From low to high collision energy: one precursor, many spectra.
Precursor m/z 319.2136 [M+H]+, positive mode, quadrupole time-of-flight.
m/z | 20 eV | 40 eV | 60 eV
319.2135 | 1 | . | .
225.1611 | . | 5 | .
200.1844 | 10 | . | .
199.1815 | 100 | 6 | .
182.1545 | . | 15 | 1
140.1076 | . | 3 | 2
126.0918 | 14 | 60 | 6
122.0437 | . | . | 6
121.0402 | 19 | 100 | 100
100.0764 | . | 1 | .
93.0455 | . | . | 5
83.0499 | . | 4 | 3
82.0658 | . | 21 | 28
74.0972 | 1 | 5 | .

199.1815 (C11H23N2O+) rules the low-energy spectrum, and 121.0402 (C6H5N2O+) rules the high-energy one.
Key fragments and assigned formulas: 199.1815 C11H23N2O+, 182.1545 C11H20NO+, 126.0918 C7H12NO+, 121.0402 C6H5N2O+, 82.0658 C5H8N+. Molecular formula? C17H26N4O2. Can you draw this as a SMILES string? CC(C)N(C)C(=O)CC1CCN(C(=O)Nc2ccncc2)CC1. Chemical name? 4-{[methyl(propan-2-yl)carbamoyl]methyl}-N-(pyridin-4-yl)piperidine-1-carboxamide.
